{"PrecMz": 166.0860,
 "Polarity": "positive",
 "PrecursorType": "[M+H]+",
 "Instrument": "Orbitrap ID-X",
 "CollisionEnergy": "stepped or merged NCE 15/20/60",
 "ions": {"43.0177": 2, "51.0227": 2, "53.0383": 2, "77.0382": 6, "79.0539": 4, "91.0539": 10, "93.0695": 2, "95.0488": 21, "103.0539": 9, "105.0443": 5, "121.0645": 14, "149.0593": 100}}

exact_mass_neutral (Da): 165.0790. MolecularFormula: C9H11NO2. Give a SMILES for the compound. Cc1ccc(C(=O)O)cc1CN.
